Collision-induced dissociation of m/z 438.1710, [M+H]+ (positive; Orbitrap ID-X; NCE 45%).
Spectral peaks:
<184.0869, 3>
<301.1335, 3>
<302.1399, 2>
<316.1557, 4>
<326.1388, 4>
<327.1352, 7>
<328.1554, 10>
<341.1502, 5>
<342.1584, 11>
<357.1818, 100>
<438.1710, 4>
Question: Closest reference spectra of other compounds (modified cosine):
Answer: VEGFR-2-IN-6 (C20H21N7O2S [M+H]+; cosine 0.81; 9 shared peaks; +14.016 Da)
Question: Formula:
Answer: C21H23N7O2S
Question: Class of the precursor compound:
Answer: Organonitrogen compounds / Amines
Question: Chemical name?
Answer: Pazopanib
Question: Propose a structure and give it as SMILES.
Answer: Cc1ccc(Nc2nccc(N(C)c3ccc4c(C)n(C)nc4c3)n2)cc1S(N)(=O)=O
